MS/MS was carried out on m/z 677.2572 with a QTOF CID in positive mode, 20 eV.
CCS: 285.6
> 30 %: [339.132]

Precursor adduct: [2M+H]+
What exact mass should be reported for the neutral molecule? 338.1242
State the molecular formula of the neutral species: C17H17F3N2O2
